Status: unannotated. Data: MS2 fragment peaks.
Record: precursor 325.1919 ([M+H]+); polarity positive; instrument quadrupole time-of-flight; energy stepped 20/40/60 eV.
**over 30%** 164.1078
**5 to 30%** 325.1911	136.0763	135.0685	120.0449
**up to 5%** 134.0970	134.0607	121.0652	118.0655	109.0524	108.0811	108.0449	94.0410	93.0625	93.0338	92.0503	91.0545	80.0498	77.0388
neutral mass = 324.1838
precursor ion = C20H25N2O2+
fragments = 164.1078 C10H14NO+; 136.0763 C8H10NO+; 120.0449 C7H6NO+
diagnostic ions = 91.0545 = benzyl/tropylium
formula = C20H24N2O2
rdbe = 10
groups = amide, aniline nitrogen, benzene ring
smiles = CCOc1ccccc1NC(C)C(=O)N1CCc2ccccc2C1
